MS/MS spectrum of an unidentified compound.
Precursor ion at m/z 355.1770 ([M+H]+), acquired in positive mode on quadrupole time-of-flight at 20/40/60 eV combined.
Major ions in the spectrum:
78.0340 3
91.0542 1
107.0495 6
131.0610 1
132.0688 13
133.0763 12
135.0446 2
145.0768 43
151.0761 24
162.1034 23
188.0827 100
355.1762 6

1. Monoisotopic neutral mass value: 354.1692
2. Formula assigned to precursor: C19H23N4O3+
3. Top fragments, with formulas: 188.0827 C10H10N3O+; 162.1034 C9H12N3+; 151.0761 C9H11O2+; 145.0768 C9H9N2+; 132.0688 C8H8N2+
4. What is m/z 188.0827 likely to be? C10H10N3O+
5. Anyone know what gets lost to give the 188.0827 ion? C9H13NO2
6. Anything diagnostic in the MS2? 107.0495 = hydroxybenzyl
7. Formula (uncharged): C19H22N4O3
8. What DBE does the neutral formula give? 11
9. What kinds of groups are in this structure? methoxy; urea; benzene ring; pyridine; imidazole
10. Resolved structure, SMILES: COc1ccc(CNC(=O)NCCc2cn3ccccc3n2)cc1OC
